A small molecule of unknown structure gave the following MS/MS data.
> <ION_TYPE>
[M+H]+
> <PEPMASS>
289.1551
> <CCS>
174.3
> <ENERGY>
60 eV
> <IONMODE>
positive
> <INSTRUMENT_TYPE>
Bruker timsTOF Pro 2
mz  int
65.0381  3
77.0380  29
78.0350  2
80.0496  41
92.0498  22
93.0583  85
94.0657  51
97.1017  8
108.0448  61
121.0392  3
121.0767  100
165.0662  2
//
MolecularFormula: C16H20N2O3. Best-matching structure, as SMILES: Cn1c(=O)oc2cc(NC(=O)C3CCCCCC3)ccc21.
